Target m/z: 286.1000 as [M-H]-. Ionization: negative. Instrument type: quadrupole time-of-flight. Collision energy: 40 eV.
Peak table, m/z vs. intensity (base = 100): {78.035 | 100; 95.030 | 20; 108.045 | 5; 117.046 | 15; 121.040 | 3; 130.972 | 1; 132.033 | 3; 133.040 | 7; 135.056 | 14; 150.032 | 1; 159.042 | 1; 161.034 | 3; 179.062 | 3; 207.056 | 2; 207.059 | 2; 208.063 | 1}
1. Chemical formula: C15H14FN3O2
2. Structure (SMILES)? O=C(CNC(=O)c1ccncc1)NCc1cccc(F)c1
3. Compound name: N-[(3-fluorophenyl)methyl]-2-[(pyridin-4-yl)formamido]acetamide
